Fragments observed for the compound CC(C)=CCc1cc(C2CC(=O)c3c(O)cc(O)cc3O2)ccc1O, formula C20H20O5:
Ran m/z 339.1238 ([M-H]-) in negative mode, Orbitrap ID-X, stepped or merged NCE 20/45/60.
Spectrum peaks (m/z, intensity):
mz | RelativeIntensity
:--- | :---
63.0237 | 129
65.0029 | 206
83.0135 | 101
106.0421 | 24
107.0135 | 224
132.0577 | 497
151.0034 | 385
161.0970 | 46
164.0476 | 30
165.0190 | 20
177.0190 | 36
187.1122 | 623
339.1215 | 1000
